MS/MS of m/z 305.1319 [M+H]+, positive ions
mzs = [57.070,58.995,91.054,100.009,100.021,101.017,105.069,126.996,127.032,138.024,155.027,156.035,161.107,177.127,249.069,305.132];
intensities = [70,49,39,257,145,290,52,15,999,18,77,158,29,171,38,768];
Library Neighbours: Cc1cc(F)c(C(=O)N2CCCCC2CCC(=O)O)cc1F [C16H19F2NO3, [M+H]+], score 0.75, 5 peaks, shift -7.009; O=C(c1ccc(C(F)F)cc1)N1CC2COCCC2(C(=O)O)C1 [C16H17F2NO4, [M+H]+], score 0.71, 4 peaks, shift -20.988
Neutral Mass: 304.1245
Candidate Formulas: C16H20N2O2S (+0.2 ppm), C8H22ClFN6OS (-0.7 ppm), C13H24ClF3S (+2.3 ppm), C13H21FN2O3S (-3.5 ppm); 21 CHNOPSFCl formulas within 5 ppm
Formula: C16H20N2O2S
Fragments: 127.032 C5H7N2S+; 101.017 C3H5N2S+; 100.009 C3H4N2S+
Smiles: CC(Oc1ccc(C(C)(C)C)cc1)C(=O)Nc1nccs1
Instrument: Orbitrap ID-X
Collision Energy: merged NCE 20/30/60
